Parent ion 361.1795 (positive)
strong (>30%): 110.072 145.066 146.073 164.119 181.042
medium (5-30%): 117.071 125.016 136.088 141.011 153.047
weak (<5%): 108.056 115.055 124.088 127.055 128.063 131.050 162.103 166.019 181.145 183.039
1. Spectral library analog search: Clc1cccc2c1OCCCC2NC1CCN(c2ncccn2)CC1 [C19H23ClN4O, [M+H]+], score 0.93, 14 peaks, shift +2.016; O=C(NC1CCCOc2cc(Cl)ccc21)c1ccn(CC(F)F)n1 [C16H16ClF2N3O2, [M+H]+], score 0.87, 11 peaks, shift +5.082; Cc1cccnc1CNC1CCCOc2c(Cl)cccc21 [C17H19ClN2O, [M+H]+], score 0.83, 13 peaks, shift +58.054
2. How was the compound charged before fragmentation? [M+H]+
3. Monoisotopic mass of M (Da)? 360.1717
4. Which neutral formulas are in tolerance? C19H25ClN4O (+1.5 ppm), C18H30Cl2N2O (-3.6 ppm), C16H31ClF2O2S (+5.8 ppm), C15H31F2O3PS (+6.3 ppm); 68 CHNOPSFCl formulas within 10 ppm
5. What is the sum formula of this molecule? C19H25ClN4O
6. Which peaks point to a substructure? 125.016 = chlorobenzyl
7. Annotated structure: Cc1cc(N2CCC(NC3CCCOc4c(Cl)cccc43)CC2)[nH]n1
8. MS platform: Bruker timsTOF Pro 2
9. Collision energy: 40 eV
10. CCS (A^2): 181.8
